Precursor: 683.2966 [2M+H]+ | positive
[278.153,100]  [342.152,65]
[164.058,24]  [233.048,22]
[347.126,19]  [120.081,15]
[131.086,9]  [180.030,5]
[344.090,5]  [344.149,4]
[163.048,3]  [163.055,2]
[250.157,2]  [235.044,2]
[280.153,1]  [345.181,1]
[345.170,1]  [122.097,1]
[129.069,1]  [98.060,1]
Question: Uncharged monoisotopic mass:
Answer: 341.1449
Question: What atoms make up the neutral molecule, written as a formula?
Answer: C20H23NO2S
Question: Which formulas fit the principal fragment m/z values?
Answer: 342.152 C20H24NO2S+, 278.153 C19H20NO+, 131.086 C10H11+, 120.081 C8H10N+
Question: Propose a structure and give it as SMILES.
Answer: C1(C(=O)Nc2cccc(CS(C)=O)c2C)CCCc2ccccc21
Question: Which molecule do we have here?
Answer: N-[3-(methanesulfinylmethyl)-2-methylphenyl]-1,2,3,4-tetrahydronaphthalene-1-carboxamide
Question: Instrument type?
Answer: Bruker timsTOF Pro 2
Question: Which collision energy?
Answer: 20/40/60 eV combined
Question: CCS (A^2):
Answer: 252.2
